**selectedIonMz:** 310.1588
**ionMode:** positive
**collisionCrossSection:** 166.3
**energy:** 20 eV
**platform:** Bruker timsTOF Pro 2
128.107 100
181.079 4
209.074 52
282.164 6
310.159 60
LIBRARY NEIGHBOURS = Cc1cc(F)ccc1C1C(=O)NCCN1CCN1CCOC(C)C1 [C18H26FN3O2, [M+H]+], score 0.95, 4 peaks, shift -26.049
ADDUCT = [M+H]+
CANDIDATE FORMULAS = C15H23N3O2S (+1.4 ppm), C20H20FNO (-4.4 ppm), C13H22F3N3S (+9.3 ppm), C12H27N3O2S2 (-9.5 ppm); 26 CHNOPSFCl formulas within 10 ppm
FORMULA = C15H23N3O2S
FRAGMENTS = 282.164 C14H24N3OS+; 209.074 C10H13N2OS+; 181.079 C9H13N2S+; 128.107 C7H14NO+
GROUPS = lactam, tertiary amine, piperazine, morpholine, thiophene
SMILES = CC1CN(CCN2CCN(c3cccs3)C(=O)C2)CCO1
